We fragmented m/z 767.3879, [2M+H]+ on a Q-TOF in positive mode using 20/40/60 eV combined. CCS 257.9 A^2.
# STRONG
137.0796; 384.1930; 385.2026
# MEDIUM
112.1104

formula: C23H26FNO3
fragments: 112.1104 C7H14N+
rdbe: 11
groups: carboxylic acid; amide; benzene ring; piperidine; aryl fluoride
smiles: CC(C)(C(=O)N1CCC(Cc2ccccc2C(=O)O)CC1)c1ccc(F)cc1
